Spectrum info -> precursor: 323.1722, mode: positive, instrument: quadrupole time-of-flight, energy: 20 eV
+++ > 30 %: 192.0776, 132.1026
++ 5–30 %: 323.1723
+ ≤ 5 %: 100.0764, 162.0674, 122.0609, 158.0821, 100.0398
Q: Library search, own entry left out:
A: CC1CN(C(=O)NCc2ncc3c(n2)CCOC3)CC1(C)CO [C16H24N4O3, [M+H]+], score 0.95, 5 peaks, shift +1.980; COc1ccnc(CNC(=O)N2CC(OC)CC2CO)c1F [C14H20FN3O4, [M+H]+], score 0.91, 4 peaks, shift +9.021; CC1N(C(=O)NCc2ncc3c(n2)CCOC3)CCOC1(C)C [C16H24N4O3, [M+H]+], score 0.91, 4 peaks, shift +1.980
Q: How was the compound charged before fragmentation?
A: [M+H]+
Q: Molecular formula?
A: C15H22N4O4
Q: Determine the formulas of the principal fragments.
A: 192.0776 C9H10N3O2+; 132.1026 C6H14NO2+; 100.0764 C5H10NO+
Q: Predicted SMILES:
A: COC1CN(C(=O)NCc2ncc3c(n2)CCOC3)CC1OC
